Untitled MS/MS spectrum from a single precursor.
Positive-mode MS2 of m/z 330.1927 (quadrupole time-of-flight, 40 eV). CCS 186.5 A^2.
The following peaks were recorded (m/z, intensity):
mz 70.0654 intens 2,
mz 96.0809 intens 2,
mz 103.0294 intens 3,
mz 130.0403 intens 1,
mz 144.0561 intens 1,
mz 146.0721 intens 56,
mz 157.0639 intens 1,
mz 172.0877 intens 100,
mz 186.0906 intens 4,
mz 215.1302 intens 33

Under [M+H]+, neutral M equals 330.1927 - 1.0073 = 329.1854 Da.
26 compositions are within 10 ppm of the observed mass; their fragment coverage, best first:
C17H23N5O2 +0.8 ppm, 100%
C14H24FN5O3 -2.7 ppm, 95%
C9H27N7O4S +2.7 ppm, 69%
C12H23F4N5O +4.7 ppm, 32%
C15H22F3N5 +8.2 ppm, 31%
Most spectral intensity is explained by C17H23N5O2; it sits at +0.8 ppm with RDBE 9.
Here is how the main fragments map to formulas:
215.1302 C12H15N4+, loss of C5H9NO2
172.0877 C10H10N3+, loss of C7H14N2O2
146.0721 C8H8N3+, loss of C9H16N2O2
103.0294 C6H3N2+, loss of C11H21N3O2
Bond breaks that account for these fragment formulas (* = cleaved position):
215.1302 *C(C)N1CCN(c2cc(C#N)ccn2)CC1
172.0877 *CCN(CC*)c1cc(C#N)ccn1
103.0294 *c1cc(C#N)ccn1
Output: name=2-{4-[1-(morpholin-4-yl)-1-oxopropan-2-yl]piperazin-1-yl}pyridine-4-carbonitrile; formula=C17H23N5O2; smiles=CC(C(=O)N1CCOCC1)N1CCN(c2cc(C#N)ccn2)CC1
